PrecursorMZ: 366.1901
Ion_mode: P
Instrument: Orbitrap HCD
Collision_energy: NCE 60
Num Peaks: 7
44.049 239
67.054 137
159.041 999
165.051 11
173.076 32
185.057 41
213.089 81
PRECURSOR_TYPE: [M+H]+
Molecular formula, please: C18H22F3N5
Molecule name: N-[1-(1-cyclopropyl-1H-1,2,3,4-tetrazol-5-yl)ethyl]-2-[3-(trifluoromethyl)phenyl]cyclopentan-1-amine
Structure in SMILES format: CC(NC1CCCC1c1cccc(C(F)(F)F)c1)c1nnnn1C1CC1
